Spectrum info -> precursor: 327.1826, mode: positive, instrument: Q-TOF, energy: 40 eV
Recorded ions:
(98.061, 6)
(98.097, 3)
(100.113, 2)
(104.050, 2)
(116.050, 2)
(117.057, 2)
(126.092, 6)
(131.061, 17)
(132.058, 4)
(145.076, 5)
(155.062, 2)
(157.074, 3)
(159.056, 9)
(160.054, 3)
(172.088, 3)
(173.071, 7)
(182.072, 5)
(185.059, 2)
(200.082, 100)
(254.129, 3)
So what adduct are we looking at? [M+H]+. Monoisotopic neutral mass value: 326.1743. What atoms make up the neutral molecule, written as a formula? C18H22N4O2. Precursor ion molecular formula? C18H23N4O2+. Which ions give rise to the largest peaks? 200.082 C11H10N3O+; 173.071 C10H9N2O+; 159.056 C9H7N2O+. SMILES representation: CCN(CC(=C)C)C(=O)C(=O)Nc1ccccc1-n1nccc1C.
